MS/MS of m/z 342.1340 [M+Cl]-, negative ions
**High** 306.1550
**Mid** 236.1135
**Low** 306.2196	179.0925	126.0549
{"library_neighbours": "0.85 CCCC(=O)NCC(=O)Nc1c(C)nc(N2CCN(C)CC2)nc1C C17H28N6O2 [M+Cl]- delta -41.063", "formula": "C14H21N5O3", "smiles": "CCCC(=O)NCC(=O)Nc1cnc(N2CCOCC2)nc1", "instrument": "Orbitrap ID-X", "collision_energy": "20% (normalized)"}
